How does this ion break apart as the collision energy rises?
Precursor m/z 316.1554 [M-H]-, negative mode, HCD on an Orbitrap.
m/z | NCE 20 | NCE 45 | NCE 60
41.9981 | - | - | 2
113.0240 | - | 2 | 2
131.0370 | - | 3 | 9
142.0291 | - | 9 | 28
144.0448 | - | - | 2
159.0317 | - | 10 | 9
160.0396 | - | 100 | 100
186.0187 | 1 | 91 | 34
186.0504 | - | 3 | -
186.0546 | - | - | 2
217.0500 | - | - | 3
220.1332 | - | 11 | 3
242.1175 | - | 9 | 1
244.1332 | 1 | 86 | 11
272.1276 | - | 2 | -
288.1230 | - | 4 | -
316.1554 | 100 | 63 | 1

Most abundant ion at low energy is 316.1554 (C18H22NO4-); at high energy it is 160.0396 (C9H6NO2-).
Note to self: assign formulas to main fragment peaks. 244.1332 C15H18NO2-, 186.0187 C10H4NO3-, 160.0396 C9H6NO2-, 142.0291 C9H4NO-. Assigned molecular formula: C18H23NO4. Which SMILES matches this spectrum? c1cccc2c1c(O)c(C(=O)OCC)c(=O)n2CCCCCC.
